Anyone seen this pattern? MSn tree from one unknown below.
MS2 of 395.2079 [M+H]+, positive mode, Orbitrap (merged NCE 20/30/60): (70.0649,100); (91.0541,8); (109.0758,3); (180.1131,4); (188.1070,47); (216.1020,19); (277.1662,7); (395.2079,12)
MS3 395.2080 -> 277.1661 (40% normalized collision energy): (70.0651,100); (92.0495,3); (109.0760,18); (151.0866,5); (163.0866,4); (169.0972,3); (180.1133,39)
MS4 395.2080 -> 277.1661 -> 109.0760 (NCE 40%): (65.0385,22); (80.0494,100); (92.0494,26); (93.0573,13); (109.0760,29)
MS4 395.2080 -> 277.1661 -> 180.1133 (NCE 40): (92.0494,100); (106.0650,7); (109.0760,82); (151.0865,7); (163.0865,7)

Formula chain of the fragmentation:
C22H27N4O3+ -(C8H6O)-> C14H21N4O2+ -(C8H12N2O2)-> C6H9N2+
C22H27N4O3+ -(C8H6O)-> C14H21N4O2+ -(C5H7NO)-> C9H14N3O+
1. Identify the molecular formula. C22H26N4O3
2. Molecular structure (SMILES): O=C(CCNC(=O)C1CCCN1C(=O)Cc1ccccc1)NCc1cccnc1
